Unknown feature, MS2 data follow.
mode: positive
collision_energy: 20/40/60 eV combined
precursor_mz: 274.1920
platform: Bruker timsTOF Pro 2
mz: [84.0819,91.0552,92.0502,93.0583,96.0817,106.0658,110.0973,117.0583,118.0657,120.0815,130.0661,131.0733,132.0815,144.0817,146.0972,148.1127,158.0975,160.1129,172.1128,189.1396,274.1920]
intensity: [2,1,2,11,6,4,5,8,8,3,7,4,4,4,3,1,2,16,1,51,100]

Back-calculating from [M+H]+, 274.1920 - 1.0073 yields a neutral mass of 273.1847 Da.
Within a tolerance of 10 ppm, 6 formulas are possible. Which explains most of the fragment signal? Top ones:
C13H24FN3O2 -1.9 ppm, 16%
C16H23N3O +2.2 ppm, 99%
C14H28NO2P -3.8 ppm, 16%
C15H28ClNO -4.5 ppm, 8%
C9H20FN9 +7.9 ppm, 80%
Consensus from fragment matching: C16H23N3O (+2.2 ppm error, RDBE 7).
Product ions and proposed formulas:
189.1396 C12H17N2+, loss of C4H7NO
160.1129 C11H14N+, loss of C5H10N2O
118.0657 C8H8N+, loss of C8H16N2O
117.0583 C8H7N+, loss of C8H17N2O
93.0583 C6H7N+, loss of C10H17N2O
Assign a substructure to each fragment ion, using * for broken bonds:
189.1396 *CN1CCCC1CCc1ccccn1
160.1129 *CCCC(*)CCc1ccccn1
118.0657 *C(*)CCc1ccccn1
117.0583 *C(*)CCc1ccccn1
The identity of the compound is O=C(CN1CCCC1CCc1ccccn1)NC1CC1, formula C16H23N3O.
